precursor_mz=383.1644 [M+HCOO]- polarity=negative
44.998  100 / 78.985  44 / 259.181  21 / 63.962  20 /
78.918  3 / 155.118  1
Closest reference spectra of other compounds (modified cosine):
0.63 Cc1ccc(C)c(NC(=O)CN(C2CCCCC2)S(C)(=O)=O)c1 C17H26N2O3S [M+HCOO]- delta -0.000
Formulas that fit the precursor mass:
C17H26N2O3S (-0.6 ppm), C18H19FN6 (+2.0 ppm), C17H23F5O (-2.1 ppm), C19H27ClO3 (+3.9 ppm); 22 CHNOPSFCl formulas within 5 ppm
Molecular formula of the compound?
C17H26N2O3S
Assigned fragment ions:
259.181 C16H23N2O-, 78.985 CH3O2S-, 63.962 O2S-
Compound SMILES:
CC(NC(=O)CN(C1CCCCC1)S(C)(=O)=O)c1ccccc1
Instrument:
Orbitrap ID-X
Energy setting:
60% (normalized)
